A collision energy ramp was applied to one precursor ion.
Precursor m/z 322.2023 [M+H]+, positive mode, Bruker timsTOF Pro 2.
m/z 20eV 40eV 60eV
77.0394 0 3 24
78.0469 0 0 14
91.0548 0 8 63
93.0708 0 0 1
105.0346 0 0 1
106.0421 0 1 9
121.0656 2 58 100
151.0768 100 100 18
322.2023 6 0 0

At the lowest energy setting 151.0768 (C9H11O2+) is the base peak; at the highest, 121.0656 (C8H9O+) is.
- Main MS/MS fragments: 151.0768 C9H11O2+, 121.0656 C8H9O+, 91.0548 C7H7+, 78.0469 C6H6+, 77.0394 C6H5+
- Suggest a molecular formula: C18H27NO4
- Deduced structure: CCN(Cc1ccc(OC)cc1OC)C(=O)C1CCCOC1C
